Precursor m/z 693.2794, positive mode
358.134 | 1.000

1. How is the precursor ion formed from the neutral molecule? [2M+Na]+
2. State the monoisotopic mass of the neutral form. 335.1445
3. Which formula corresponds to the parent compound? C17H19F2N3O2
4. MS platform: Bruker timsTOF Pro 2
5. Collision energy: 20 eV
6. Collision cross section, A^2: 268.4
